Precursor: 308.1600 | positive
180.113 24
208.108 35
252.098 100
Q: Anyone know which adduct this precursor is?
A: [M+H]+
Q: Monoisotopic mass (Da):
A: 307.1532
Q: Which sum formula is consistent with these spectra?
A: C15H21N3O4
Q: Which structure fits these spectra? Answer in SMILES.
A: c1(N2CCN(C(=O)OC(C)(C)C)CC2=O)ccnc(OC)c1
Q: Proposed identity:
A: Tert-butyl 4-(2-methoxypyridin-4-yl)-3-oxopiperazine-1-carboxylate
Q: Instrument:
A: Orbitrap ID-X
Q: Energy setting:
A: NCE 30
